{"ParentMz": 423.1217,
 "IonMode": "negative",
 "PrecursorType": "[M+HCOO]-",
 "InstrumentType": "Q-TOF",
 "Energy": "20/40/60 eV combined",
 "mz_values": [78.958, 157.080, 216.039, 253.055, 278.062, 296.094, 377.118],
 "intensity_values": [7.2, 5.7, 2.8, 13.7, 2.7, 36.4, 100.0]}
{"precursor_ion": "C22H20ClN4O3-", "fragments": "377.118 C21H18ClN4O-, 296.094 C17H15ClN3-, 253.055 C15H10ClN2-", "neutral_losses": "CH2O2 (formic acid from the adduct) to 377.118", "formula": "C21H19ClN4O", "rdbe": "14", "smiles": "C#CCNC(=O)N(C)Cc1cn(-c2ccccc2)nc1-c1ccc(Cl)cc1", "name": "1-{[3-(4-chlorophenyl)-1-phenyl-1H-pyrazol-4-yl]methyl}-1-methyl-3-(prop-2-yn-1-yl)urea"}
